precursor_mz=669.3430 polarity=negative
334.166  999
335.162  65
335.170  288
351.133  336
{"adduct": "[2M-H]-", "formula": "C19H21N5O", "instrument": "Bruker timsTOF Pro 2", "collision_energy": "stepped 20/40/60 eV", "ccs": "263.9"}
